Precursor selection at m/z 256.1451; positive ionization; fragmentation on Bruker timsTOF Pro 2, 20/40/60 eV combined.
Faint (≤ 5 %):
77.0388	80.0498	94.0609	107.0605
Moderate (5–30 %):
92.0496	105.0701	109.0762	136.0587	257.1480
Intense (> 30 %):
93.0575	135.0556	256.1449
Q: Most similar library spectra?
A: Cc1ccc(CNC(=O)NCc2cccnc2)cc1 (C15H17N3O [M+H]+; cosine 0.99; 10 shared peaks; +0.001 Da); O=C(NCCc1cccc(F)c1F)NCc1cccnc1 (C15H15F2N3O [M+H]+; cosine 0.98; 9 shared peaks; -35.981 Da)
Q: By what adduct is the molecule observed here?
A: [M+H]+
Q: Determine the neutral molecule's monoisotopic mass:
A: 255.1372
Q: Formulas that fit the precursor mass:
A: C12H18FN3O2 (-1.9 ppm), C15H17N3O (+2.6 ppm), C10H17F4N3 (+7.7 ppm), C8H14FN9 (+8.6 ppm), C11H23ClFNO2 (-9.1 ppm); 11 CHNOPSFCl formulas within 10 ppm
Q: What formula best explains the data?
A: C15H17N3O
Q: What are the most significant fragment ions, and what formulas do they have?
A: 135.0556 C7H7N2O+, 109.0762 C6H9N2+, 105.0701 C8H9+, 93.0575 C6H7N+, 92.0496 C6H6N+
Q: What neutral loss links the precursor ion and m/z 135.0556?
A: C8H11N
Q: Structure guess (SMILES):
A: Cc1ccccc1CNC(=O)NCc1cccnc1
